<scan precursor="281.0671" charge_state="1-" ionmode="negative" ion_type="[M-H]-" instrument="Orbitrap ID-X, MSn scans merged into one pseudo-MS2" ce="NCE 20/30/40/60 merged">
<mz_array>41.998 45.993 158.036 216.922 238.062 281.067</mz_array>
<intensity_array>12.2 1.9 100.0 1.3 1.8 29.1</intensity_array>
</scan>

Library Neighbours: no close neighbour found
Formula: C14H10N4O3
Fragments: 158.036 C8H4N3O-, 41.998 CNO-
Class: Organoheterocyclic compounds > Benzimidazoles
Smiles: O=C(Nc1nc2ccccc2[nH]1)c1cccc([N+](=O)[O-])c1
